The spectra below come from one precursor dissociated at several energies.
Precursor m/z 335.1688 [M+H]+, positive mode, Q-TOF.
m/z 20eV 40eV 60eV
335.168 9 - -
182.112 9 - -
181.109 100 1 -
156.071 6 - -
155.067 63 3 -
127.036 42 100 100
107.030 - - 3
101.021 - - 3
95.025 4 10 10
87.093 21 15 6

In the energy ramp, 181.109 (C8H13N4O+) starts as the base peak and 127.036 (C7H5F2+) ends as it.
Q: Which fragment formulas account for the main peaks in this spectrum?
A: 181.109 C8H13N4O+; 155.067 C9H9F2+; 127.036 C7H5F2+; 95.025 C4H3N2O+; 87.093 C4H11N2+
Q: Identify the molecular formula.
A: C17H20F2N4O
Q: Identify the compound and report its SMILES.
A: c1cc(C(CC)N2CCN(C(=O)c3cn[nH]c3)CC2)c(F)cc1F
